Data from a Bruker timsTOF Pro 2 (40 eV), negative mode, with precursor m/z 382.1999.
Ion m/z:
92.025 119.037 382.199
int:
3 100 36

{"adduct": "[M-H]-", "neutral_mass": "383.2070", "candidate_formulas": "C19H25N7O2 (+0.5 ppm), C15H30FN3O7 (+1.0 ppm), C19H33N3OS2 (+1.8 ppm), C11H29N9O4S (+2.2 ppm), C18H32F3NO2S (-8.9 ppm); 51 CHNOPSFCl formulas within 10 ppm", "formula": "C19H25N7O2", "groups": "lactam, methoxy, nitrile, pyrazole", "smiles": "COCCN1C(=O)CC(CNc2nccnc2C#N)C1c1cnn(C(C)C)c1"}
